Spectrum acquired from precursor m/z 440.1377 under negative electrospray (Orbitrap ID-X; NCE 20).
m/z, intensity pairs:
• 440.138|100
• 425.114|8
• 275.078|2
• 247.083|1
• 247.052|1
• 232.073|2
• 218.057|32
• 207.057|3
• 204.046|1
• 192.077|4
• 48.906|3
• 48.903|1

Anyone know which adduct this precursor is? [M-H]-. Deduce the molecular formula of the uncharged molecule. C21H20FN5O5. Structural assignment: COc1cc2nc(NC(=O)CN3C(=O)NC(C)(c4ccc(F)cc4)C3=O)[nH]c2cc1OC.
